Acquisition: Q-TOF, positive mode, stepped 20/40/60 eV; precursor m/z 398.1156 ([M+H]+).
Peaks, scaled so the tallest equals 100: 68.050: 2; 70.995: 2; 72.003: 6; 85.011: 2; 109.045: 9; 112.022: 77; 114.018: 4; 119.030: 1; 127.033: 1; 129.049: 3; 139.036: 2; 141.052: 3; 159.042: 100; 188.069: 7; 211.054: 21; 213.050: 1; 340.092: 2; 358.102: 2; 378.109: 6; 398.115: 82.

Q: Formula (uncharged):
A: C18H18F3N3O2S
Q: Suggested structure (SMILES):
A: Cc1csc(CNC(=O)C2CC(=O)N(Cc3cccc(C(F)(F)F)c3)C2)n1
